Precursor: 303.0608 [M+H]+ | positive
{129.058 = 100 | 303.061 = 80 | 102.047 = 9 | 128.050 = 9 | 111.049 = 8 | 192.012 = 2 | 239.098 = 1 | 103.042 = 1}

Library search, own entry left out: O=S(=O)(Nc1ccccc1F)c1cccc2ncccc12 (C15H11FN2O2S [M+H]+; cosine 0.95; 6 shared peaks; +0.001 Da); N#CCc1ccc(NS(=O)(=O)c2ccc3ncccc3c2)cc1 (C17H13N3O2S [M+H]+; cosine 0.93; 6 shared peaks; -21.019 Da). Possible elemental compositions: C15H11FN2O2S (+3.3 ppm), C7H16ClN4O5P (-3.8 ppm), C7H7F5N6O2 (-5.1 ppm), C7H15FN4O4S2 (+5.5 ppm), C9H14Cl2F2N4O (+7.5 ppm); 66 CHNOPSFCl formulas within 10 ppm. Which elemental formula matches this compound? C15H11FN2O2S. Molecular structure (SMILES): O=S(=O)(Nc1cccc(F)c1)c1ccc2ncccc2c1. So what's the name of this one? N-(3-fluorophenyl)quinoline-6-sulfonamide. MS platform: Bruker timsTOF Pro 2. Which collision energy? 20/40/60 eV combined. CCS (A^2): 169.1.
